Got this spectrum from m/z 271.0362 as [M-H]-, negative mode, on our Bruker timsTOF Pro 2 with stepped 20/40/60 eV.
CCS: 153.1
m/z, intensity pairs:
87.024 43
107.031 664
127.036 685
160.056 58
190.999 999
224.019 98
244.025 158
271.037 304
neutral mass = 272.0431
fragments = 244.025 C10H8F2NO2S-, 190.999 C7H5F2O2S-, 127.036 C7H5F2-
neutral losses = CHN (hydrogen cyanide) to 244.025
formula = C11H10F2N2O2S
rdbe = 7
smiles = Cc1cc(S(=O)(=O)NC2(C#N)CC2)c(F)cc1F
